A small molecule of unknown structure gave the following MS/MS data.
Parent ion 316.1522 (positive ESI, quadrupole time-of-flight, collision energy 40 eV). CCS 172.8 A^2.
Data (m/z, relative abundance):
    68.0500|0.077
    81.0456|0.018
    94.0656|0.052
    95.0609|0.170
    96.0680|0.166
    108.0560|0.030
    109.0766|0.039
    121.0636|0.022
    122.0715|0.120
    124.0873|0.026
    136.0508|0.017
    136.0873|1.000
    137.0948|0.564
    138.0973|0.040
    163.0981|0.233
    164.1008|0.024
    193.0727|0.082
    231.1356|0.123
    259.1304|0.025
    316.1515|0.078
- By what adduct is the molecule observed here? [M+H]+
- Major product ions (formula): 193.0727 C8H9N4O2+; 136.0873 C7H10N3+; 122.0715 C6H8N3+
- What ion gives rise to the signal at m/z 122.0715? C6H8N3+
- Anyone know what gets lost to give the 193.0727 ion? C6H9N3
- Which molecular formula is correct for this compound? C14H17N7O2
- Compute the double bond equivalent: 10
- Compound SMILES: Cn1nc(C2CC2)nc1Cn1cnc2c1c(=O)n(C)c(=O)n2C
